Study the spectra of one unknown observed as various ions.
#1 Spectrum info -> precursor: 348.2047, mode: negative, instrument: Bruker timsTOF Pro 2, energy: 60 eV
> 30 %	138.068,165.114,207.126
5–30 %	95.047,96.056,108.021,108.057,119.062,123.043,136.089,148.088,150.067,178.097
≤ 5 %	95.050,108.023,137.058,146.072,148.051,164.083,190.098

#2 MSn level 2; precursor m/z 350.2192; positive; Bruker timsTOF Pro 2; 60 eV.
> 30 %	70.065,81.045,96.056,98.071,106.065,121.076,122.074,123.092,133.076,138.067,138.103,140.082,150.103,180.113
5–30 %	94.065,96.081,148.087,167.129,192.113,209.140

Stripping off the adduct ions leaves 349.2120 from 348.2047 as [M-H]-; 349.2119 from 350.2192 as [M+H]+.
Top-ranked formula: C17H27N5O3. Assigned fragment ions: from the [M+H]+ precursor, 150.103 C8H12N3+, 138.067 C6H8N3O+, 133.076 C8H9N2+, 121.076 C7H9N2+, 96.056 C4H6N3+. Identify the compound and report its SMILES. CC(=O)Nc1c[nH]nc1C1CCCN(C(=O)CNC(=O)C(C)(C)C)C1.
